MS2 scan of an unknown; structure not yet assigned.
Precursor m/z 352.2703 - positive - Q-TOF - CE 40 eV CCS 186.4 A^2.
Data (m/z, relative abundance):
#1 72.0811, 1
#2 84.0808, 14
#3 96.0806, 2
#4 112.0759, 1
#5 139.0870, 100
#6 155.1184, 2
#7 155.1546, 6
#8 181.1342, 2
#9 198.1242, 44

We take [M+H]+, so the intact neutral weighs 352.2703 - 1.0073 = 351.2630 Da.
The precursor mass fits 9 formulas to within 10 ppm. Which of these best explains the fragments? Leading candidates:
C18H33N5O2 -1.1 ppm, 100%
C13H34ClN9 +1.3 ppm, 38%
C15H34FN5O3 -4.4 ppm, 13%
C16H32F3N5 +5.8 ppm, 15%
The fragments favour C18H33N5O2 (-1.1 ppm; RDBE 5).
Which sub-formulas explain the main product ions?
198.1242 C9H16N3O2+, loss of C9H18N2
155.1546 C9H19N2+, loss of C9H15N3O2
139.0870 C7H11N2O+, loss of C11H23N3O
84.0808 C5H10N+, loss of C13H24N4O2; tetrahydropyridinium (piperidine type)
Here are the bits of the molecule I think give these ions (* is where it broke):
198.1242 *C(=O)NC1CCN(CC(=O)NC)CC1
155.1546 *N1CCCC(N2CCCC2)C1
Answer: C18H33N5O2, CNC(=O)CN1CCC(NC(=O)N2CCCC(N3CCCC3)C2)CC1
